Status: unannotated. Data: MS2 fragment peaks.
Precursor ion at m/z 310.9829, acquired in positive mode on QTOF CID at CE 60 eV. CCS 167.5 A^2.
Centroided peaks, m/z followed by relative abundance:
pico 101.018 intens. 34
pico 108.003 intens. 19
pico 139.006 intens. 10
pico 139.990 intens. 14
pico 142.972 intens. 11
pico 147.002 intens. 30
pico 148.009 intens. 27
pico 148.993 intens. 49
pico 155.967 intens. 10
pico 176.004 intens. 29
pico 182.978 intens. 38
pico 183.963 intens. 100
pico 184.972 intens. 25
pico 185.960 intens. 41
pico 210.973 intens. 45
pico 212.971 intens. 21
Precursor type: [M+H]+. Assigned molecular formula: C11H7ClN4OS2. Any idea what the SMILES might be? Cc1nnsc1C(=O)Nc1nc2ccc(Cl)cc2s1.
